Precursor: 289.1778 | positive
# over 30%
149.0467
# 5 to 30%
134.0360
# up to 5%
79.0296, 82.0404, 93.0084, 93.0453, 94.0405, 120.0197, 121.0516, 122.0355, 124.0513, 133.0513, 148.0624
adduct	[M+H]+
neutral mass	288.1699
candidate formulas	C16H23F3O (+1.5 ppm), C14H20N6O (+2.3 ppm), C16H26F2S (-6.3 ppm); 15 CHNOPSFCl formulas within 10 ppm
formula	C14H20N6O
groups	amide, pyrazole
name	1-methyl-N-{[1-(propan-2-yl)cyclopropyl]methyl}-5-(4H-1,2,4-triazol-4-yl)-1H-pyrazole-4-carboxamide
smiles	CC(C)C1(CNC(=O)c2cnn(C)c2-n2cnnc2)CC1
instrument	Bruker timsTOF Pro 2
collision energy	60 eV
ccs	176.2
